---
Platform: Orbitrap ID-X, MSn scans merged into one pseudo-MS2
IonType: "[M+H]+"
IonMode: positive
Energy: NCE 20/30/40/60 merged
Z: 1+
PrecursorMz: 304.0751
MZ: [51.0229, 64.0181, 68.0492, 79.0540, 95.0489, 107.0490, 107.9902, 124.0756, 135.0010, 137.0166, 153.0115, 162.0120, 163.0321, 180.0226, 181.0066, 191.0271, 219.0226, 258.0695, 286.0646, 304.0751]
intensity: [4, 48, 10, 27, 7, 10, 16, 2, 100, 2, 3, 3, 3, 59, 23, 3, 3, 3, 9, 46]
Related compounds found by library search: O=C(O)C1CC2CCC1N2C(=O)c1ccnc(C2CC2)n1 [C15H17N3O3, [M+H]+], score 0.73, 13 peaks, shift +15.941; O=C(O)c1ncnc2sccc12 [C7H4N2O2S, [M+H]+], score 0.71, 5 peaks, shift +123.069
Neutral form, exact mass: 303.0678
Possible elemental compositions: C14H13N3O3S (+0.2 ppm), C9H16F2NO6P (-1.7 ppm), C7H19ClN5O2PS (-2.4 ppm), C9H14ClN7OS (+3.0 ppm); 27 CHNOPSFCl formulas within 5 ppm
Molecular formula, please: C14H13N3O3S
Assign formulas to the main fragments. 180.0226 C7H6N3OS+, 135.0010 C6H3N2S+, 79.0540 C6H7+, 68.0492 C4H6N+, 64.0181 C4H2N+
Precursor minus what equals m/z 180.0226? C7H8O2
Substructure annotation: carboxylic acid, amide, pyrrolidine, thiophene, pyrimidine
Give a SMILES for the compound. O=C(O)C1CC2CCC1N2C(=O)c1ncnc2ccsc12
